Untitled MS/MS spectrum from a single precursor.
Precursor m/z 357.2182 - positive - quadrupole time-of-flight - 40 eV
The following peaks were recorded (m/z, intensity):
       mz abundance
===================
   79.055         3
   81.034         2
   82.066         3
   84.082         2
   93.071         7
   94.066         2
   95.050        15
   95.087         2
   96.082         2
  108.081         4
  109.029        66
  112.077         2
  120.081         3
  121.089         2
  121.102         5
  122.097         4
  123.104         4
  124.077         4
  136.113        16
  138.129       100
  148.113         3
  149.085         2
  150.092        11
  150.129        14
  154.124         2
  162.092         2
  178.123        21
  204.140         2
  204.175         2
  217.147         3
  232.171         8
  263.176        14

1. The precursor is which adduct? [M+H]+
2. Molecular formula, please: C21H28N2O3
3. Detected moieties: amide; piperidine; furan
4. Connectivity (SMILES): C1CC12CC2C(=O)N1CCCC2C(NC(=O)c3coc(C)c3)C(C)(C)C21
